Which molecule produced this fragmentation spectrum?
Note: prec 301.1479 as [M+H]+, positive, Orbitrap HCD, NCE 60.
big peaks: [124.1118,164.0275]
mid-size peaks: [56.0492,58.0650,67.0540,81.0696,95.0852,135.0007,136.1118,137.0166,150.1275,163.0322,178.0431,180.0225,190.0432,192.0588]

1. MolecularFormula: C16H20N4S
2. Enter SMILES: c1cc2sc(N3CC(N4CC5CCCC5C4)C3)nc2cn1
